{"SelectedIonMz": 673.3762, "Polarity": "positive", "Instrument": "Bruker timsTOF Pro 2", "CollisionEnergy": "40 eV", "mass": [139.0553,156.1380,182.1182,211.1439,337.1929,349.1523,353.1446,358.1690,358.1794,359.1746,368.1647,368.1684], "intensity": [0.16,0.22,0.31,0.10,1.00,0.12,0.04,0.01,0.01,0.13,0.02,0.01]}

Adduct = [2M+H]+
Formula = C18H25FN2O3
Smiles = N(Cc1ccc(OC)c(F)c1)C(=O)N1CCC(C2CCOCC2)C1
Name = N-[(3-fluoro-4-methoxyphenyl)methyl]-3-(oxan-4-yl)pyrrolidine-1-carboxamide
